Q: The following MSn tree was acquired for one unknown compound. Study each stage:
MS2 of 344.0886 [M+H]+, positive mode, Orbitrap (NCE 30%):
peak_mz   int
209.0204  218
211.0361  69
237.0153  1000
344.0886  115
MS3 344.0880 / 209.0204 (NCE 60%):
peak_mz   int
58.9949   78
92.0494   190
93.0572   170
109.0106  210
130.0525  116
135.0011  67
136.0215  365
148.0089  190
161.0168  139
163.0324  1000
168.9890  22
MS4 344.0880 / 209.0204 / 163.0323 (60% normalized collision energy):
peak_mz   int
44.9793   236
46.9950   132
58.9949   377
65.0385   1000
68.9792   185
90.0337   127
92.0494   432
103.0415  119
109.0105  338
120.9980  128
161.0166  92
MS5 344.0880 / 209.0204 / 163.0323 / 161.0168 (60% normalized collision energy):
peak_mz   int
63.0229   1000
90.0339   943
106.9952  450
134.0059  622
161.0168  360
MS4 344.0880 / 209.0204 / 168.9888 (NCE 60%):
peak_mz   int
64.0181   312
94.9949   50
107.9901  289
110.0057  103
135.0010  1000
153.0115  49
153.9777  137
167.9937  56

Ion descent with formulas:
C17H18N3OS2+, minus C8H9NO gives C9H9N2S2+, minus CH2S gives C8H7N2S+, minus H2 gives C8H5N2S+
C17H18N3OS2+, minus C8H9NO gives C9H9N2S2+, minus C3H4 gives C6H5N2S2+
- MolecularFormula: C17H17N3OS2
- Structure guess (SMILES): Cc1ccccc1NC(=O)CSc1ncnc2sc(C)c(C)c12
